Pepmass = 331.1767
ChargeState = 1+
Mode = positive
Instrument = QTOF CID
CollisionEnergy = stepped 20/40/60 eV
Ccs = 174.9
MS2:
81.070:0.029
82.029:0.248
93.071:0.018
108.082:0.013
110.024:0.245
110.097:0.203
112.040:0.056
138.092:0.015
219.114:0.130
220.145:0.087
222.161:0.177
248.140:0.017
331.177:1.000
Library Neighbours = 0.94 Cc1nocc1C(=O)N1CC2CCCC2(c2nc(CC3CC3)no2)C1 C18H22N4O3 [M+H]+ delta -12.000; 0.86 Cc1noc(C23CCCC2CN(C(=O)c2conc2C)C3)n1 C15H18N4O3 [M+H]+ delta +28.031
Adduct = [M+H]+
Candidate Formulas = C17H22N4O3 (+0.7 ppm), C13H18N10O (+8.8 ppm), C17H27FO3S (+8.9 ppm); 40 CHNOPSFCl formulas within 10 ppm
Formula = C17H22N4O3
Fragments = 222.161 C12H20N3O+, 219.114 C12H15N2O2+, 110.097 C7H12N+, 110.024 C5H4NO2+, 82.029 C4H4NO+
Rdbe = 9
Smiles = C1CCC2CN(C(=O)c3conc3C)CC12c1nc(C(C)C)no1
